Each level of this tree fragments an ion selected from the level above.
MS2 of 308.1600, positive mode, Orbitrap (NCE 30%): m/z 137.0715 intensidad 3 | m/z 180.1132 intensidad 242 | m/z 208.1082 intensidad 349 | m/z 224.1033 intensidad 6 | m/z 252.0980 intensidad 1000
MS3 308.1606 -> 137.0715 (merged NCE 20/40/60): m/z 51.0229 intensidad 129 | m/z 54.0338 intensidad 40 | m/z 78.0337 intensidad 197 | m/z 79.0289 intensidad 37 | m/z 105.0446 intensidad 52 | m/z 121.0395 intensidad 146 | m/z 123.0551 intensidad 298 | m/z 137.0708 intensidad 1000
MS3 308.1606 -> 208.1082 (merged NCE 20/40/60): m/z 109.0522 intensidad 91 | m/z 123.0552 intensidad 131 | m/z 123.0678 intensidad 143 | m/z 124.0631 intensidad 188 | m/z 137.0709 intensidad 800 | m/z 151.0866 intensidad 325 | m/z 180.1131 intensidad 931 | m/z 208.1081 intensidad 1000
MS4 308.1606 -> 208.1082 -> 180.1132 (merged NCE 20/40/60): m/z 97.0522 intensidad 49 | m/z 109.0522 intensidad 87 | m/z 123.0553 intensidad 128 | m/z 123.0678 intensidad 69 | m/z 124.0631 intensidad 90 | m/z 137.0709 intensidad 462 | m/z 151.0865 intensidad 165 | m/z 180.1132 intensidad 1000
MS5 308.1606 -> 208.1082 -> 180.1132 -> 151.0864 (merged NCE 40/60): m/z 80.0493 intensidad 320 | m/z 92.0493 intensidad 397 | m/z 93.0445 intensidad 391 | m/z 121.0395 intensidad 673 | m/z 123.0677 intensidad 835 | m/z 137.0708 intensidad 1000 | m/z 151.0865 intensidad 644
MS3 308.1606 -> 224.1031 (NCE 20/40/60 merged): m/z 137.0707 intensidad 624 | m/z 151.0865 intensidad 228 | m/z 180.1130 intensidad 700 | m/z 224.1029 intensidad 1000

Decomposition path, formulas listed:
C15H22N3O4+ -(C8H13NO3)-> C7H9N2O+
C15H22N3O4+ -(C5H8O2)-> C10H14N3O2+ -(CO)-> C9H14N3O+ -(CH3N)-> C8H11N2O+
C15H22N3O4+ -(C5H8O)-> C10H14N3O3+
What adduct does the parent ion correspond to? [M+H]+. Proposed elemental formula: C15H21N3O4. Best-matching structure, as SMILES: COc1cc(N2CCN(C(=O)OC(C)(C)C)CC2=O)ccn1.
